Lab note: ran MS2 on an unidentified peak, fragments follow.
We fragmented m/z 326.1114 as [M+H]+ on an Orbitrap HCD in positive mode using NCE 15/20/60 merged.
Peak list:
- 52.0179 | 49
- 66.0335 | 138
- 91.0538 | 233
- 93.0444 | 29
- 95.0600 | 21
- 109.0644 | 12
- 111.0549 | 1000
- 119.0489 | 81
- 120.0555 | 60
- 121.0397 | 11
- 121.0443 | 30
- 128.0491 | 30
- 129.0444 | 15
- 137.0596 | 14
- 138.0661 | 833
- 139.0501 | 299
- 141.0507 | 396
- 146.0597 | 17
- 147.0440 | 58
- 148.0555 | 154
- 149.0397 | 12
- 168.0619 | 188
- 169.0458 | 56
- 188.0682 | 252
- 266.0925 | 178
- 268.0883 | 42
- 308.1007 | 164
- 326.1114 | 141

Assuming [M+H]+, subtracting the adduct gives 326.1114 - 1.0073 = 325.1041 Da for the neutral.
Mass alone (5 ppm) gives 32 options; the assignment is C15H14F3N3O2, error +1.0 ppm, RDBE 9.
Top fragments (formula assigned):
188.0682 C9H9F3N+, loss of C6H6N2O2
168.0619 C9H8F2N+, loss of C6H7FN2O2
141.0507 C8H7F2+, loss of C7H8FN3O2
138.0661 C6H8N3O+, loss of C9H7F3O
91.0538 C7H7+, loss of C8H8F3N3O2; benzyl/tropylium
Substructure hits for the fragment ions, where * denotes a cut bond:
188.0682 *CC(N*)c1ccccc1C(F)(F)F
138.0661 *NC(=O)c1cnc(C)cn1
Pretty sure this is Cc1cnc(C(=O)NC(CO)c2ccccc2C(F)(F)F)cn1 - formula checks out as C15H14F3N3O2.
